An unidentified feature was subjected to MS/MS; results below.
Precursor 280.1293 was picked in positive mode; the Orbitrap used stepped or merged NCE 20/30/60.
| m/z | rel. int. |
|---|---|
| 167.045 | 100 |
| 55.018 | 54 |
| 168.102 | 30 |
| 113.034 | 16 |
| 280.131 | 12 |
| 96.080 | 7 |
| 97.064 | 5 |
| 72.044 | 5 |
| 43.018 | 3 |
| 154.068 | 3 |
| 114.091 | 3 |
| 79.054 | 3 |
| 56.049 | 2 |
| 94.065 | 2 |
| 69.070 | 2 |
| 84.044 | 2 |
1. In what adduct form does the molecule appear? [M+H]+
2. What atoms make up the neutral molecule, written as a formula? C13H17N3O4
3. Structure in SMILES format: O=C(CCn1[nH]c(=O)ccc1=O)N1CCC2CC2(O)C1
